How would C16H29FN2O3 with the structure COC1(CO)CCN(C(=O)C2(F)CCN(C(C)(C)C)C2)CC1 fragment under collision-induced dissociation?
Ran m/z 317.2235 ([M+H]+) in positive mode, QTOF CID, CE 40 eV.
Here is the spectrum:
MAJOR (>30%): 97.0651 [C6H9O+],140.0711 [C7H10NO2+],199.1247 [C10H16FN2O+],200.1088 [C10H15FNO2+],229.1350 [C11H18FN2O2+]
MODERATE (5-30%): 112.0761 [C6H10NO+],126.0919 [C7H12NO+],170.0978 [C9H13FNO+]
